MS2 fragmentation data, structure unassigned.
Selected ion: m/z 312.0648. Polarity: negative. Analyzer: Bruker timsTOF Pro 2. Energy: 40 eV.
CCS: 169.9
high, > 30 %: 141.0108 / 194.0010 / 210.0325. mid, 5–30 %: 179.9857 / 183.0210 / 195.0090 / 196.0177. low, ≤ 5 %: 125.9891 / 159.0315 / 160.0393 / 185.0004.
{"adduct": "[M-H]-", "neutral_mass": "313.0717", "fragments": "210.0325 C10H9ClNO2-, 194.0010 C9H5ClNO2-, 183.0210 C9H8ClO2-, 179.9857 C8H3ClNO2-, 141.0108 C7H6ClO-", "formula": "C14H16ClNO5", "rdbe": "7", "groups": "carboxylic acid, amide, methoxy, benzene ring, morpholine, aryl chloride", "smiles": "C1COCC(CC(=O)O)N1C(=O)c1ccc(Cl)c(OC)c1"}
